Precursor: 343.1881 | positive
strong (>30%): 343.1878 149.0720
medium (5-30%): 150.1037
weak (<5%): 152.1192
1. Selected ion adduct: [M+H]+
2. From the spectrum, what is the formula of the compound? C17H22N6O2
3. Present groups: amide; lactam; pyridine; pyrazole
4. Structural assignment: CN(C)c1ccc(C(=O)NC2CCCN(c3ccnn3C)C2=O)cn1
5. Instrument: Bruker timsTOF Pro 2
6. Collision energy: 20 eV
7. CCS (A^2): 194.4
